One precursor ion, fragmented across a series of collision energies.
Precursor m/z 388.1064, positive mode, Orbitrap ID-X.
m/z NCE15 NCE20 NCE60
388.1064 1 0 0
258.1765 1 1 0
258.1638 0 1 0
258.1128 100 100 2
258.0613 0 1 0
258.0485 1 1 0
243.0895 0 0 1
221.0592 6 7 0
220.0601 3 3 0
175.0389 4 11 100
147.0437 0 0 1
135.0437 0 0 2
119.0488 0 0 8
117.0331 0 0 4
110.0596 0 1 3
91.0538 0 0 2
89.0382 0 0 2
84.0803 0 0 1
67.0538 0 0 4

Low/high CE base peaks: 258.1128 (C15H16NO3+) / 175.0389 (C10H7O3+).
adduct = [M+H]+
formula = C19H18ClN3O4
smiles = O=C(c1cc2cccc(OC)c2o1)N1CCCC(Oc2ncc(Cl)cn2)C1
